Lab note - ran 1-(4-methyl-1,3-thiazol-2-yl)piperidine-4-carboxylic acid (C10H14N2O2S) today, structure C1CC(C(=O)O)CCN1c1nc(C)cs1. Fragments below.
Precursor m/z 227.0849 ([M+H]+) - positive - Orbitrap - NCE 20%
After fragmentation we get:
181.0792:6[C9H13N2S+] 209.0742:8[C10H13N2OS+] 227.0847:100[C10H15N2O2S+]
